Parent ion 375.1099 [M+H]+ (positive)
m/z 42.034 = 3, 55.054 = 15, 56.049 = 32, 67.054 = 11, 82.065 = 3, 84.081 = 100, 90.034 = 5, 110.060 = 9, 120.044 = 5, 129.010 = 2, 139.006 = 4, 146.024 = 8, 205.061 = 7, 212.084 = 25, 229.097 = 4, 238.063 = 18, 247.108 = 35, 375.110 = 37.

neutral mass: 374.1033
candidate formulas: C19H19ClN2O4 (-1.9 ppm), C11H19N8O3PS (-3.3 ppm), C14H22ClF3N2O2S (-4.4 ppm); 69 CHNOPSFCl formulas within 5 ppm
formula: C19H19ClN2O4
fragments: 247.108 C13H15N2O3+; 84.081 C5H10N+; 56.049 C3H6N+
diagnostic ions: 84.081 = tetrahydropyridinium (piperidine type)
smiles: O=C(O)c1cccc(NC(=O)N2CCC(Oc3ccccc3Cl)CC2)c1
instrument: Orbitrap ID-X, MSn scans merged into one pseudo-MS2
collision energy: merged NCE 20/30/40/60
